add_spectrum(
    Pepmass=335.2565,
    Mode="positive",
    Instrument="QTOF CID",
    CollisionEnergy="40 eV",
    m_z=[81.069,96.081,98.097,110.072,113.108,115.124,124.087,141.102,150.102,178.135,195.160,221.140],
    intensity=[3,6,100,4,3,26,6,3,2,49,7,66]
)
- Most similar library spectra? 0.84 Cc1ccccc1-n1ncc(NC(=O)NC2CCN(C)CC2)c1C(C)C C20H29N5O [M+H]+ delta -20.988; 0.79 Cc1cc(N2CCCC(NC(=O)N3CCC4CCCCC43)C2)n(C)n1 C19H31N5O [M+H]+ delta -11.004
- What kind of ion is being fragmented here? [M+H]+
- Exact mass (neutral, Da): 334.2481
- MolecularFormula: C17H30N6O
- Which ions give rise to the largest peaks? 221.140 C11H17N4O+, 195.160 C10H19N4+, 178.135 C10H16N3+, 124.087 C6H10N3+, 115.124 C6H15N2+, 110.072 C5H8N3+, 98.097 C6H12N+, 96.081 C6H10N+
- Which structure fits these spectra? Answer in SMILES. N(C(=O)N1CCCCC1CN)C1CCCN(c2cc(C)nn2C)C1
